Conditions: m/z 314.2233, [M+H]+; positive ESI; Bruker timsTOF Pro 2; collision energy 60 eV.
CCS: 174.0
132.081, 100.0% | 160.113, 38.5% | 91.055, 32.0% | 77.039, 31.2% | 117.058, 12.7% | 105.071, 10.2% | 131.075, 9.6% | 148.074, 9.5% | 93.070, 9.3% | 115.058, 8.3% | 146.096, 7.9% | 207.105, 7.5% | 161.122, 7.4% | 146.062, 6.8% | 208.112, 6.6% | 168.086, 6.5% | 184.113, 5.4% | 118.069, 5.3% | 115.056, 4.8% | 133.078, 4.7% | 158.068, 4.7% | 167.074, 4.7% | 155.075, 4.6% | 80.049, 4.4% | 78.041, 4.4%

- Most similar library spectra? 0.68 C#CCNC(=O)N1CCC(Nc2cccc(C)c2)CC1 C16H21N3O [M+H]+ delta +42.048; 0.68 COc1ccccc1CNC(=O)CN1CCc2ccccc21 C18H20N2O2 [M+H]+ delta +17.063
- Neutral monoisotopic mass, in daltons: 313.2154
- Possible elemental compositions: C16H28FN3O2 (-1.7 ppm), C19H27N3O (+2.0 ppm), C18H32ClNO (-3.9 ppm), C12H24FN9 (+6.9 ppm), C16H31N3OS (-8.8 ppm); 11 CHNOPSFCl formulas within 10 ppm
- Neutral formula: C19H27N3O
- SMILES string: NCCc1ccc2c(c1)CCCN2C(=O)C1CC2CC(N)C2C1
